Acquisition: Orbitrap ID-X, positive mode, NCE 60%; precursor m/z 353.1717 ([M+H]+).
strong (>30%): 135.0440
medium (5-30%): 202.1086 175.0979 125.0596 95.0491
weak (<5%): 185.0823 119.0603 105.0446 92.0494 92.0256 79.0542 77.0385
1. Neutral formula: C18H20N6O2
2. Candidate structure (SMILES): CCc1nc(C2CN(C(=O)c3ccc(OC)cc3)Cc3cn[nH]c32)n[nH]1
3. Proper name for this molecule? 3-ethyl-5-[5-(4-methoxybenzoyl)-2H,4H,5H,6H,7H-pyrazolo[4,3-c]pyridin-7-yl]-4H-1,2,4-triazole
